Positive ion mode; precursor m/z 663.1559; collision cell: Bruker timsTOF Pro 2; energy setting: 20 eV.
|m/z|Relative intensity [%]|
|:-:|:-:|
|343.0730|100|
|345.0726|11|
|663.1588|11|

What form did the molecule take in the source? [2M+Na]+. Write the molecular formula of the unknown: C15H16N2O4S. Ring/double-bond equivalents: 9.
